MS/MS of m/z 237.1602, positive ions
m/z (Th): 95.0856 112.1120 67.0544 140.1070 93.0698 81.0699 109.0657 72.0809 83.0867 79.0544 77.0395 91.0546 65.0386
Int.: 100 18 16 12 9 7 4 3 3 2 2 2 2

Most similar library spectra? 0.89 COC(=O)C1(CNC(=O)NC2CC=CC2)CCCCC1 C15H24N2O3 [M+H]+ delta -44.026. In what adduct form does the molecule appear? [M+H-CH3OH]+. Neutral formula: C14H24N2O3. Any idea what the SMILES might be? C=CC(C)NC(=O)NCC1(C(=O)OC)CCCCC1. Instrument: Bruker timsTOF Pro 2. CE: 40 eV. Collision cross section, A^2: 153.6.
